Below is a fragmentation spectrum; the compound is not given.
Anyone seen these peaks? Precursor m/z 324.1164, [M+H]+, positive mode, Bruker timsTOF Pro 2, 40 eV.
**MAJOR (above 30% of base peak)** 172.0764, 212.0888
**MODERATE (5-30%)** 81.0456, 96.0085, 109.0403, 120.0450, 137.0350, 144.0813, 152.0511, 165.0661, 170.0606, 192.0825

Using [M+H]+, the arithmetic 324.1164 - 1.0073 gives 323.1091 Da for M.
A 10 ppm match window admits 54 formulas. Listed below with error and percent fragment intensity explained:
C10H13N9O4 +0.2 ppm, 100%
C8H15F2N9OS +0.9 ppm, 100%
C16H19FNO3P +1.4 ppm, 100%
C15H15F2N3O3 +3.0 ppm, 100%
C18H14FN3O2 +6.6 ppm, 100%
Fragment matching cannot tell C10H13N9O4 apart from C15H15F2N3O3; the correct formula is C15H15F2N3O3 (+3.0 ppm, RDBE 9).
Working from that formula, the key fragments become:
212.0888 C11H12F2NO+, loss of C4H4N2O2
170.0606 C11H8NO+, loss of C4H8F2N2O2
165.0661 C8H9N2O2+, loss of C7H7F2NO
152.0511 C8H7FNO+, loss of C7H9FN2O2
144.0813 C10H10N+, loss of C5H6F2N2O3
137.0350 C6H5N2O2+, loss of C9H11F2NO
96.0085 C4H2NO2+, loss of C11H14F2N2O
The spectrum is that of N-{1-[2-(difluoromethoxy)phenyl]pyrrolidin-3-yl}-1,2-oxazole-3-carboxamide, C15H15F2N3O3, SMILES O=C(NC1CCN(c2ccccc2OC(F)F)C1)c1ccon1.
